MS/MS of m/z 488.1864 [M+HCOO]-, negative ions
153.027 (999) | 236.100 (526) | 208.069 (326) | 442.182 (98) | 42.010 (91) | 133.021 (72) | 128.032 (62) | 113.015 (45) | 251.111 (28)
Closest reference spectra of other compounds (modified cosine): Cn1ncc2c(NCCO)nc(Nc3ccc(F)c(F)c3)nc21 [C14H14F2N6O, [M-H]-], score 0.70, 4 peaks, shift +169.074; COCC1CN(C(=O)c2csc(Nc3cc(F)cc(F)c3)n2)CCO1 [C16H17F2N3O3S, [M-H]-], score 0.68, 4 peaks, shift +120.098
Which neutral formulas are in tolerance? C21H23F2N7O2 (+0.2 ppm), C15H28ClF6N5O (-1.0 ppm), C17H35Cl2N5O2S (-1.5 ppm), C18H27ClF5N5 (+1.5 ppm), C17H32Cl2FN5O3 (+3.6 ppm); 81 CHNOPSFCl formulas within 5 ppm
Q: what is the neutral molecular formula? C21H23F2N7O2
Substructures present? tertiary amine; urea; benzene ring; piperazine; aryl fluoride
Structure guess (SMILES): CCOc1ccccc1NC(=O)N1CCN(Cc2nnnn2-c2ccc(F)c(F)c2)CC1
Which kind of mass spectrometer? Orbitrap ID-X, MSn scans merged into one pseudo-MS2
Energy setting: NCE 15/20/40/60 merged
